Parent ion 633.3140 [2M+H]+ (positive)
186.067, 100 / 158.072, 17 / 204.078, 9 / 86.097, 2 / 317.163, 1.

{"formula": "C16H20N4O3", "fragments": "204.078 C10H10N3O2+; 186.067 C10H8N3O+; 158.072 C9H8N3+", "smiles": "Cc1nc(-c2cccc(C(=O)OC(C)C(=O)NC(C)C)c2)n[nH]1", "instrument": "Bruker timsTOF Pro 2", "collision_energy": "60 eV", "ccs": "246.7"}
